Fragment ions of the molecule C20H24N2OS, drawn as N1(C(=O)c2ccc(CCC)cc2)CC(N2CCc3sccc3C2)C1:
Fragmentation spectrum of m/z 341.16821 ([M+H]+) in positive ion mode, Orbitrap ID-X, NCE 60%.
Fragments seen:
HIGH, over 30%	147.08002 [C10H11O+]
MID, 5 to 30%	68.04910 [C4H6N+] 91.05385 [C7H7+] 178.06818 [C10H12NS+]
LOW, up to 5%	111.02591 [C6H7S+] 137.09572
